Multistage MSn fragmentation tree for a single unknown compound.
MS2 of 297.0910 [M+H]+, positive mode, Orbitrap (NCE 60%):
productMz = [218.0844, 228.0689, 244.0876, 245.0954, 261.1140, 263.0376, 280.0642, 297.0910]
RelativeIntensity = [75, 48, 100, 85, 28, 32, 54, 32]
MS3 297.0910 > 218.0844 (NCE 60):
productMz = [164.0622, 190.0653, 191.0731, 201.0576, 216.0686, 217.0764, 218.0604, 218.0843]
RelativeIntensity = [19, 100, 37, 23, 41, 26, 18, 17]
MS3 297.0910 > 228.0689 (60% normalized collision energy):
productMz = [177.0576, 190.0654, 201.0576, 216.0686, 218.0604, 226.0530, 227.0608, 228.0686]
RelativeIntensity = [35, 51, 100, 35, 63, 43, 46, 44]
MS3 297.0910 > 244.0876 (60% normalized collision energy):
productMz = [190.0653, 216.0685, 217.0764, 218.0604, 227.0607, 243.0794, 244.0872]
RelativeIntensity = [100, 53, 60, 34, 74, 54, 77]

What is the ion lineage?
C16H14ClN4+ -(ClH6N2)-> C16H8N2+
C16H14ClN4+ -(ClH4N)-> C16H10N3+
formula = C16H13ClN4
smiles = Nc1ccc(-c2cnc(N)c(-c3ccc(Cl)cc3)c2)cn1
